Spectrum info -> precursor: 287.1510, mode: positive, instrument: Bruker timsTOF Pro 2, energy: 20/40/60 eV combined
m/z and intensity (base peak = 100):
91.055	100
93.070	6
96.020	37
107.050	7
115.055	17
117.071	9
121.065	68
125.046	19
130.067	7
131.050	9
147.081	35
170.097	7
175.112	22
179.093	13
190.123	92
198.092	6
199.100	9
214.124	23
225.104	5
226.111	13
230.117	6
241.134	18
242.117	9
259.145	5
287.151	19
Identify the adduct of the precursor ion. [M+H]+. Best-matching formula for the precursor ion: C15H19N4O2+. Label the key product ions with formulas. 190.123 C12H16NO+, 147.081 C10H11O+, 121.065 C8H9O+, 96.020 C3H2N3O+, 91.055 C7H7+. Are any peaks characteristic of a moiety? 91.055 = benzyl/tropylium. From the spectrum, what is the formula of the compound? C15H18N4O2. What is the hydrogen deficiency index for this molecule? 9. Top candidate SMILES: COc1ccccc1CC1CCCN1C(=O)c1c[nH]nn1.
